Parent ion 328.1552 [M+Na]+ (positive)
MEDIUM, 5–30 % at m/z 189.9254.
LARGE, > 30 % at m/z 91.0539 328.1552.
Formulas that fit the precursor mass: C14H27NO4S (-0.3 ppm), C17H24ClN3 (+0.3 ppm), C12H21F2N5O2 (-1.2 ppm), C15H28FNS2 (+4.1 ppm), C15H23N5S (-4.7 ppm); 10 CHNOPSFCl formulas within 5 ppm
Which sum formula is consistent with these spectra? C14H27NO4S
MS2 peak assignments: 91.0539 C7H7+
Tentative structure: COC(=O)C(C)(C)CS(=O)(=O)N1CC(C)CCCC1C
Instrument: Orbitrap ID-X
Energy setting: NCE 30
